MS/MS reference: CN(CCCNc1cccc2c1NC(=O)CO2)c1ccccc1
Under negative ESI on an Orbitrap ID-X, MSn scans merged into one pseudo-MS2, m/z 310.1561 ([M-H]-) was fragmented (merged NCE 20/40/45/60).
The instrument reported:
m/z (Th) & Intensity \\
41.9982 & 3 \\
92.0139 & 4 \\
106.0656 & 43 \\
132.0324 & 3 \\
133.0403 & 37 \\
134.0244 & 4 \\
135.0559 & 5 \\
161.0351 & 19 \\
161.0714 & 4 \\
162.0428 & 31 \\
163.0506 & 19 \\
310.1545 & 100 \\
